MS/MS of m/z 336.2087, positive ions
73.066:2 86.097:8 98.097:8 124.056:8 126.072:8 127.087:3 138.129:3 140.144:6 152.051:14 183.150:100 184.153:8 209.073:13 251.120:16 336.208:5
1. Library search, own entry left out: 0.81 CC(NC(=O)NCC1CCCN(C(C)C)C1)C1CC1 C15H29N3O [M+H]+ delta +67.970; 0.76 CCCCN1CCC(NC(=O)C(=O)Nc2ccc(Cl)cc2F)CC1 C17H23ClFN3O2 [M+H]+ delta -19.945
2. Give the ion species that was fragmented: [M+H]+
3. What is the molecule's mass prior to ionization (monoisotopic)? 335.2009
4. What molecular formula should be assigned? C18H26FN3O2
5. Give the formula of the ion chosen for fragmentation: C18H27FN3O2+
6. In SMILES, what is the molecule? Cc1ccc(NC(=O)C(=O)NCC(C)CN2CCCCC2)cc1F
7. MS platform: Bruker timsTOF Pro 2
8. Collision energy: 40 eV
9. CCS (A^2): 187.1
